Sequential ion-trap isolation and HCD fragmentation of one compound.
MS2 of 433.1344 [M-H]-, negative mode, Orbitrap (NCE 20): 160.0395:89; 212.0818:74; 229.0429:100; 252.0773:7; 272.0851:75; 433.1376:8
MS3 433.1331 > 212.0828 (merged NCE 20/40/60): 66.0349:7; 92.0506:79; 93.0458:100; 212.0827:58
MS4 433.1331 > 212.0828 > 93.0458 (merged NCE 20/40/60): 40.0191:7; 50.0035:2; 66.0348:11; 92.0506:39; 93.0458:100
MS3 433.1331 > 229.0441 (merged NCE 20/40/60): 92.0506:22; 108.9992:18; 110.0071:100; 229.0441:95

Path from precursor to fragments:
C23H21N4O3S- -(C11H12N2O2)-> C12H9N2OS-
Chemical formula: C23H22N4O3S. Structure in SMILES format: C(CNC(=O)CNC(=O)c1ccccc1)Sc1ccc(C(=O)Nc2ccccc2)cn1. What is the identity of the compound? N-PHENYL-6-({2-[2-(PHENYLFORMAMIDO)ACETAMIDO]ETHYL}SULFANYL)PYRIDINE-3-CARBOXAMIDE.
